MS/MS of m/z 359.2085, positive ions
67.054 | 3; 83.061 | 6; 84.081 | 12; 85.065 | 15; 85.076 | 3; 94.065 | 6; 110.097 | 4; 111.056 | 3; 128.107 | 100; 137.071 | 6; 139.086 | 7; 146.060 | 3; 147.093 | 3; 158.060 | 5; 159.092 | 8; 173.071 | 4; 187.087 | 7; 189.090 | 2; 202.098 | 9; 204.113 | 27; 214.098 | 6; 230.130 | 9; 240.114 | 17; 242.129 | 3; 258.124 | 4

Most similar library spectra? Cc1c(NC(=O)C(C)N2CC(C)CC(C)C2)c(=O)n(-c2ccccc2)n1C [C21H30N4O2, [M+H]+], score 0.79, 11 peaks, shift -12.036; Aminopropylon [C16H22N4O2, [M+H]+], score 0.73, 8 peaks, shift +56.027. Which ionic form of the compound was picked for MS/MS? [M+H]+. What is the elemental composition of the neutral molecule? C19H26N4O3. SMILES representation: Cc1c(NC(=O)C(C)NCC2CCCO2)c(=O)n(-c2ccccc2)n1C. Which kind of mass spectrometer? Bruker timsTOF Pro 2. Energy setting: 40 eV. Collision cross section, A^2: 187.1.
